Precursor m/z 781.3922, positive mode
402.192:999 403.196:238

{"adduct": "[2M+Na]+", "formula": "C21H25N5O2", "instrument": "Bruker timsTOF Pro 2", "collision_energy": "20 eV", "ccs": "290.5"}
